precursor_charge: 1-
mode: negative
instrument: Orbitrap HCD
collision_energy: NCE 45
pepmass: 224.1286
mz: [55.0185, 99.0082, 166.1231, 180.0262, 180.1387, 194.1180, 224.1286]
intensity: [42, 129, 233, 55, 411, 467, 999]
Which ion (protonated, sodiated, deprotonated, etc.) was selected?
[M-H]-
Monoisotopic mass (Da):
225.1365
Which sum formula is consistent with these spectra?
C12H19NO3
Which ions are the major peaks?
194.1180 C11H16NO2-, 180.1387 C11H18NO-, 166.1231 C10H16NO-, 99.0082 C4H3O3-, 55.0185 C3H3O-
Give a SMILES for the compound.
O=C(O)C1CC(=O)N(C2CCCCCC2)C1
